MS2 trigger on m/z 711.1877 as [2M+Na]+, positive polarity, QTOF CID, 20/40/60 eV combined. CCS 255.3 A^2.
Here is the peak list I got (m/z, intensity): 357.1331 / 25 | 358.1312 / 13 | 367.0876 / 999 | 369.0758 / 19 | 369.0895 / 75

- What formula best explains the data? C18H17FN2O2S
